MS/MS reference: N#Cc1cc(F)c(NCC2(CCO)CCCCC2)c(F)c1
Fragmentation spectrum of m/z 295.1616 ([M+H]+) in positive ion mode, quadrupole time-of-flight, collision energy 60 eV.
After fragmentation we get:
65.039 3, 66.047 3 (C5H6+), 67.055 16 (C5H7+), 77.039 17 (C6H5+), 79.055 68 (C6H7+), 81.070 100 (C6H9+), 93.070 9 (C7H9+), 95.086 13 (C7H11+), 100.018 18 (C7H2N+), 108.025 4 (C6H3FN+), 120.025 23, 127.030 5, 128.031 5 (C6H4F2N+), 147.035 5 (C8H4FN2+), 148.031 10, 155.039 4, 167.042 20 (C8H5F2N2+)
